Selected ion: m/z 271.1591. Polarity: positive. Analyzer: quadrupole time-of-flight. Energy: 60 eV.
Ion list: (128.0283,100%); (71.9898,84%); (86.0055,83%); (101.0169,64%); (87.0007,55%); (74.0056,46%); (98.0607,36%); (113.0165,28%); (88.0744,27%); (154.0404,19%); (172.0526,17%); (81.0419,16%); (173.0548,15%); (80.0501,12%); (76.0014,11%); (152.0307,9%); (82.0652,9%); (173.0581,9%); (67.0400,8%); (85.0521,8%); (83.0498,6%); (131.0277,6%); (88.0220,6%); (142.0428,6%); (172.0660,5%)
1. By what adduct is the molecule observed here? [M+H]+
2. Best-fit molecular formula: C12H22N4OS
3. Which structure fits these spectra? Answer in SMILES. C1COC(CNc2nc(C)ns2)CN1CC(C)C
